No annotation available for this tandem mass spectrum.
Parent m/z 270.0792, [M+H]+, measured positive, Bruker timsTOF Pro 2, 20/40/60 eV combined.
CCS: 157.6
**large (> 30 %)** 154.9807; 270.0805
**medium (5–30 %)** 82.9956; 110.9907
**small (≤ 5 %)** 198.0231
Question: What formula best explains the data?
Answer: C12H15NO4S
Question: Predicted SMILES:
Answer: CN(CC1CCOC1)C(=O)c1ccc(C(=O)O)s1
